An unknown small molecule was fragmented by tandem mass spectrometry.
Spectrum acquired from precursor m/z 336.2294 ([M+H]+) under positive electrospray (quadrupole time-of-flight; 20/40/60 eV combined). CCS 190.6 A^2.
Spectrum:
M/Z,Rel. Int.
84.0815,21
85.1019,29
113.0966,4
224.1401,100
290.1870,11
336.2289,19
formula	C18H29N3O3
smiles	CCOC(=O)c1cnn(C2CCN(C(=O)C(C)C(C)(C)C)CC2)c1
name	ethyl 1-[1-(2,3,3-trimethylbutanoyl)piperidin-4-yl]-1H-pyrazole-4-carboxylate
